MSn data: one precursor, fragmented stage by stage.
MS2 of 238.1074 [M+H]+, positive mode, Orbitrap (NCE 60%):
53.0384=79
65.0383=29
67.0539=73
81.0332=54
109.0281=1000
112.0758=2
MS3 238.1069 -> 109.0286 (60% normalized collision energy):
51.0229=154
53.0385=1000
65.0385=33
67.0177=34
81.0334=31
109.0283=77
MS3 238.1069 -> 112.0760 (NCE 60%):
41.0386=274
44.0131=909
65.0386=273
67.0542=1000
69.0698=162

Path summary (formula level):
C12H16NO4+ -(C6H11NO2)-> C6H5O2+
C12H16NO4+ -(C6H6O3)-> C6H10NO+
formula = C12H15NO4
smiles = OC(=O)C1CCC(NC(=O)c2occc2C)C1
